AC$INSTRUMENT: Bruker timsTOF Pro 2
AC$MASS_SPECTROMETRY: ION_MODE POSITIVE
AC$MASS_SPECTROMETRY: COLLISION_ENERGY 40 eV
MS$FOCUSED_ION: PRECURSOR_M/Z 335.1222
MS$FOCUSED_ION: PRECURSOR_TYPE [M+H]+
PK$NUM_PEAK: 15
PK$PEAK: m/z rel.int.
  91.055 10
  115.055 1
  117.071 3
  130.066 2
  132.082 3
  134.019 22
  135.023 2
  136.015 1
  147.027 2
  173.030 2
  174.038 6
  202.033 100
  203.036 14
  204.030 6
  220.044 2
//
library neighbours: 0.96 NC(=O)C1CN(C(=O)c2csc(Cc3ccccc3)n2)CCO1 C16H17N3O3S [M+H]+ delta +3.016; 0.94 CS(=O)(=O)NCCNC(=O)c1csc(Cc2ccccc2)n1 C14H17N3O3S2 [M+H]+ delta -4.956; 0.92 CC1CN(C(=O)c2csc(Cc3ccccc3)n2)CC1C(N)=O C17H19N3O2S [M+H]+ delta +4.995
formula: C20H18N2OS
fragments: 202.033 C11H8NOS+, 174.038 C10H8NS+, 117.071 C9H9+, 91.055 C7H7+
smiles: O=C(c1csc(Cc2ccccc2)n1)N1CCc2ccccc2C1
